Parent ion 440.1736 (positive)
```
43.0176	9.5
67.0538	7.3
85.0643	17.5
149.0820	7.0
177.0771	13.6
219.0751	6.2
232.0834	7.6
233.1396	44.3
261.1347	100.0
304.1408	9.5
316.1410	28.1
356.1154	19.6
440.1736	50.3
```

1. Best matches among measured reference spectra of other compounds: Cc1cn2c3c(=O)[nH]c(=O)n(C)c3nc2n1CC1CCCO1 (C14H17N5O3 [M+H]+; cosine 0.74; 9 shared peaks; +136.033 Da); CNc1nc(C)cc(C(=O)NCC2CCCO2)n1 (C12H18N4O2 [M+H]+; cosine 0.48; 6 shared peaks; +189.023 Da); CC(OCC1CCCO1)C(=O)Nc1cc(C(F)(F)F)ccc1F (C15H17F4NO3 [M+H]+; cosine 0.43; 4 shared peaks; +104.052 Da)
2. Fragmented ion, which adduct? [M+H]+
3. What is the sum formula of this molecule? C22H22FN5O4
4. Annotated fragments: 356.1154 C17H15FN5O3+; 304.1408 C14H18N5O3+; 232.0834 C10H10N5O2+; 85.0643 C5H9O+; 43.0176 C2H3O+
5. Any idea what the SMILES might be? O=C(Cn1c(=O)c2c(nc3n(CC4CCCO4)c(C)cn23)n(C)c1=O)c1ccc(F)cc1
6. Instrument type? Orbitrap ID-X
7. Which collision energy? NCE 45
